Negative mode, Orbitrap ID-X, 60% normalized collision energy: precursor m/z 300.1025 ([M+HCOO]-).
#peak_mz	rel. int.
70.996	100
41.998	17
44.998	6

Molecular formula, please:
C11H17N3O2S
Precursor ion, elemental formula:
C12H18N3O4S-
Q: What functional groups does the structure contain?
amide; alcohol
Assigned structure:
Cc1nnsc1C(=O)NCC1(O)CCCCC1
